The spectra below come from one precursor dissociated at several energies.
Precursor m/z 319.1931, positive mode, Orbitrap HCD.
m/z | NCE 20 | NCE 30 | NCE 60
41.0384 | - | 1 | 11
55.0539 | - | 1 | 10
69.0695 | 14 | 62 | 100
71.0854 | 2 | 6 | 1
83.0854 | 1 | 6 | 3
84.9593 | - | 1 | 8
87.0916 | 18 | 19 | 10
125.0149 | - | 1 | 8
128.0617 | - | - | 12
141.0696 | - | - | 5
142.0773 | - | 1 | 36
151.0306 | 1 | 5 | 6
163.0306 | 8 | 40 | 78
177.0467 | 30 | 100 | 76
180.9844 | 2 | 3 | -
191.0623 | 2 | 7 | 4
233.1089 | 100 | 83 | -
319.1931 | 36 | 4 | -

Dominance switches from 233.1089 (C15H18Cl+) to 69.0695 (C5H9+) across the collision energy range.
adduct	[M+H]+
fragments	233.1089 C15H18Cl+, 177.0467 C11H10Cl+, 163.0306 C10H8Cl+, 142.0773 C11H10+, 128.0617 C10H8+, 87.0916 C4H11N2+, 69.0695 C5H9+, 55.0539 C4H7+
formula	C19H27ClN2
smiles	CC1(C)CCC(CN2CCNCC2)=C(c2ccc(Cl)cc2)C1
